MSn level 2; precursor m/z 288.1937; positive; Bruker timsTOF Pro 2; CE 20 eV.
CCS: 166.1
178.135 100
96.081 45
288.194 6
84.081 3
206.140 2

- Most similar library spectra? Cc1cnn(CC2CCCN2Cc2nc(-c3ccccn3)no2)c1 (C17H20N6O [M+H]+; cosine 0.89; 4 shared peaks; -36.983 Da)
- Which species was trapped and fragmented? [M+H]+
- What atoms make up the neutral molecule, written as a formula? C14H21N7
- Putative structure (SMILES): Cc1cnn(CC2CCCN2Cc2nnnn2C2CC2)c1
